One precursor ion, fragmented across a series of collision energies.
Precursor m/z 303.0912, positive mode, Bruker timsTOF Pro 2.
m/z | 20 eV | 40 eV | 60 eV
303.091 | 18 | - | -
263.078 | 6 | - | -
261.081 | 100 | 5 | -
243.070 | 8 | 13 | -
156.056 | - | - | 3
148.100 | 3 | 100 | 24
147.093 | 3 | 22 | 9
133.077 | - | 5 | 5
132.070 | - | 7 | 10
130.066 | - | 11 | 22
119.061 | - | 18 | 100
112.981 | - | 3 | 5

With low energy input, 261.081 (C12H13N4OS+) is the prominent product ion; with high energy input, 119.061 (C7H7N2+) is.
- Selected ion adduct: [M+H]+
- State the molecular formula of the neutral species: C14H14N4O2S
- Structure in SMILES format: C(C)(=O)N1CCCN(C(=O)c2cnsn2)c2ccccc21
